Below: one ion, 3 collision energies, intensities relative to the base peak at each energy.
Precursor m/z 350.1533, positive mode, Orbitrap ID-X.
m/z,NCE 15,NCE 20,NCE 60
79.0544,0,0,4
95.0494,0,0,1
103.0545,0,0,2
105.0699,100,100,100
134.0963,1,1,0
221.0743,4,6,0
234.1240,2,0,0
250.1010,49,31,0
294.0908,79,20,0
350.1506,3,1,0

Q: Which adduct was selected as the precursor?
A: [M+H]+
Q: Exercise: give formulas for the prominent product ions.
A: 294.0908 C13H16N3O3S+, 250.1010 C12H16N3OS+, 105.0699 C8H9+
Q: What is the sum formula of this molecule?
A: C17H23N3O3S
Q: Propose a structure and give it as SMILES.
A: Cc1ccccc1CSc1nnc(CCNC(=O)OC(C)(C)C)o1
